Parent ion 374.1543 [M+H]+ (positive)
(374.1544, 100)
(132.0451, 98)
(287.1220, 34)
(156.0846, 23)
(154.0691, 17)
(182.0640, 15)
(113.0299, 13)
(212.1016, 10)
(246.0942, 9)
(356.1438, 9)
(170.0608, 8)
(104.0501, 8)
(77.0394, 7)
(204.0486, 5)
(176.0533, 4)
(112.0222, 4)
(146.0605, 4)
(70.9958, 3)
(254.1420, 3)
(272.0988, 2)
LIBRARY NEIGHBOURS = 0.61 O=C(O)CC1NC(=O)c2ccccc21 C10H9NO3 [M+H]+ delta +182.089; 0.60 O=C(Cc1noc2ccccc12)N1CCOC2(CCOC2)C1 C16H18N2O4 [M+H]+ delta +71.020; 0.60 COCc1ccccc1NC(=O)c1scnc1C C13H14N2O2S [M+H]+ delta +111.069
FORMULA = C19H23N3O3S
FRAGMENTS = 287.1220 C16H19N2OS+; 182.0640 C9H12NOS+; 156.0846 C8H14NS+; 154.0691 C8H12NS+; 132.0451 C8H6NO+
DIAGNOSTIC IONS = 77.0394 = phenyl
SMILES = c1(CN2CCOC2=O)cccc(NC(=O)c2sc(CCCC)nc2C)c1
INSTRUMENT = Bruker timsTOF Pro 2
COLLISION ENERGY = 20/40/60 eV combined
CCS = 182.7
